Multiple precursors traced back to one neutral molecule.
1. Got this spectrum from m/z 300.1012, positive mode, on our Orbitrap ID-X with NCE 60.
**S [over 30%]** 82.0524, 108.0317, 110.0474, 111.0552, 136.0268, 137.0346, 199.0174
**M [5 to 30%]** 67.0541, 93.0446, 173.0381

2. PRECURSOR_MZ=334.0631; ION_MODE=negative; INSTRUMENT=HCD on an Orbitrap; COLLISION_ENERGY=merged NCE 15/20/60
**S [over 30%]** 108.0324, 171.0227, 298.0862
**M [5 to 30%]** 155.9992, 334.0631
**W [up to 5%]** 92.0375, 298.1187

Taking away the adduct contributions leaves 299.0939 from 300.1012 as [M+H]+; 299.0937 from 334.0631 as [M+Cl]-.
formula	C12H17N3O4S
fragments	from the [M+H]+ precursor, 199.0174 C7H7N2O3S+, 111.0552 C5H7N2O+, 110.0474 C5H6N2O+, 108.0317 C5H4N2O+, 82.0524 C4H6N2+
smiles	CS(=O)(=O)c1ccc(NC(=O)NC2CCOCC2)cn1
